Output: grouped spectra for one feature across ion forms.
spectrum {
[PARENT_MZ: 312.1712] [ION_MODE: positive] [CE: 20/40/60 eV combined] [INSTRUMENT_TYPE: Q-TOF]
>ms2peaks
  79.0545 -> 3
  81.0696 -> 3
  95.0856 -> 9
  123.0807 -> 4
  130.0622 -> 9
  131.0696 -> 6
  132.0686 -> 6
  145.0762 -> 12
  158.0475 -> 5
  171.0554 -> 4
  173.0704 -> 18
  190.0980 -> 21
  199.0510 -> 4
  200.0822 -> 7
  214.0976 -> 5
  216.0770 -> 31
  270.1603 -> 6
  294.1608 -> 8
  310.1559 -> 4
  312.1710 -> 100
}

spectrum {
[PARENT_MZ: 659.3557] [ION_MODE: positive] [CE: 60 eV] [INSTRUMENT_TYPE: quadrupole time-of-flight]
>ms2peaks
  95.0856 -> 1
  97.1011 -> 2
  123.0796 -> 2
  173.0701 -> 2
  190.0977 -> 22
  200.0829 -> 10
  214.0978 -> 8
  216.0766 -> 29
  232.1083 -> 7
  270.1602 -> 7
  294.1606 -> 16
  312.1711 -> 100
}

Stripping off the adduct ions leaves 329.1745 from 312.1712 as [M+H-H2O]+; 329.1742 from 659.3557 as [2M+H]+.
Formula	C18H23N3O3
Fragments	from the [M+H-H2O]+ precursor, 216.0770 C11H10N3O2+, 190.0980 C10H12N3O+, 173.0704 C10H9N2O+, 145.0762 C9H9N2+, 95.0856 C7H11+
Name	2-(1-hydroxycyclohexyl)-N-[3-(5-methyl-2-oxo-2,3-dihydro-1H-imidazol-1-yl)phenyl]acetamide
Smiles	Cc1c[nH]c(=O)n1-c1cccc(NC(=O)CC2(O)CCCCC2)c1
